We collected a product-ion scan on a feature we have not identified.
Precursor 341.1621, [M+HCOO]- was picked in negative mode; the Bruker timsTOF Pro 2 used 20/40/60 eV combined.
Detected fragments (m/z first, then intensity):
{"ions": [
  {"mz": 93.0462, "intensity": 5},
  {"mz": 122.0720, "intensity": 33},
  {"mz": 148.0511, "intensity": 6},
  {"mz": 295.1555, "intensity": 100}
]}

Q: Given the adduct [M+HCOO]-, what is the neutral mass? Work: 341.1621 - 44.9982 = 296.1639 Da.
Accurate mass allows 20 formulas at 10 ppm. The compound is C17H20N4O (+0.6 ppm, 10 rings plus double bonds).
How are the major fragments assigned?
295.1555 C17H19N4O-, loss of formic acid from the adduct (CH2O2)
148.0511 C7H6N3O-, loss of C11H15NO2
122.0720 C6H8N3-, loss of C12H13NO3
93.0462 C5H5N2-, loss of C13H16N2O3
Substructure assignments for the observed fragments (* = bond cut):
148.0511 *C(=O)NCc1ccnc(C)n1
122.0720 *NCc1ccnc(C)n1
93.0462 *c1ccnc(C)n1
Hit: 1-[(2-methylpyrimidin-4-yl)methyl]-3-[(1-phenylcyclopropyl)methyl]urea, C17H20N4O, Cc1nccc(CNC(=O)NCC2(c3ccccc3)CC2)n1
